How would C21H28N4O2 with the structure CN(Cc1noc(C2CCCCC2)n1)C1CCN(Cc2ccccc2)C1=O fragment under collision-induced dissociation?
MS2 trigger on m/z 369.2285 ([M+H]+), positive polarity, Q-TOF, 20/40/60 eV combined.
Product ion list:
72.0821   5 "C4H10N+"; 91.0554   14 "C7H7+"; 189.1397   13 "C12H17N2+"; 217.1351   100 "C13H17N2O+"
CCS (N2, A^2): 192.8
